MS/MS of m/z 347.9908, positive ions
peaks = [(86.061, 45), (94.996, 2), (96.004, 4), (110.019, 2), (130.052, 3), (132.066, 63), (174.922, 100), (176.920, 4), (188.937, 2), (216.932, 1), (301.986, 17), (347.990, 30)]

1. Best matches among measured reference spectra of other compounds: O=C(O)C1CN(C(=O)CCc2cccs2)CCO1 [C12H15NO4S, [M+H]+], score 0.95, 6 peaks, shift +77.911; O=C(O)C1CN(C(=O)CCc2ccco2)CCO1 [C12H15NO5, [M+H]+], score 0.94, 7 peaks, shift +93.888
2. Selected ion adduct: [M+H]+
3. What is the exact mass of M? 346.9827
4. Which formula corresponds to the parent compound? C12H14BrNO4S
5. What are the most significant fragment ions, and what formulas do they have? 301.986 C11H13BrNO2S+, 174.922 C5H4BrS+, 132.066 C5H10NO3+, 96.004 C5H4S+, 86.061 C4H8NO+
6. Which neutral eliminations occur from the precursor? CH2O2 (formic acid (or H2O + CO)) to 301.986
7. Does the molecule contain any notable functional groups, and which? carboxylic acid, amide, morpholine, thiophene, aryl bromide
8. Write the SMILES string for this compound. O=C(O)C1CN(C(=O)CCc2cc(Br)cs2)CCO1
9. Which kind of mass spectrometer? Bruker timsTOF Pro 2
10. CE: stepped 20/40/60 eV
11. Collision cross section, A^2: 167.5
